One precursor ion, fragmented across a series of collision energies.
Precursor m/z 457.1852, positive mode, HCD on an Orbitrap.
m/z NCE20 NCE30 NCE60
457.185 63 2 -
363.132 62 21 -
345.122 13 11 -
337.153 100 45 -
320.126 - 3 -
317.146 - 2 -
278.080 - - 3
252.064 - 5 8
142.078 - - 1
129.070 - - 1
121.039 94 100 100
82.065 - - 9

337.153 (C18H20F3N2O+) rules the low-energy spectrum, and 121.039 (C6H5N2O+) rules the high-energy one.
Ionization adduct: [M+H]+
MS2 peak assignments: 363.132 C19H18F3N2O2+; 345.122 C19H16F3N2O+; 337.153 C18H20F3N2O+; 121.039 C6H5N2O+
Which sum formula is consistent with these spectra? C24H23F3N4O2
Classification: Piperidines / Benzylpiperidines
What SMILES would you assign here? O=C(Nc1cccnc1)N1CCC(Cc2cccc(Oc3ccc(C(F)(F)F)cn3)c2)CC1
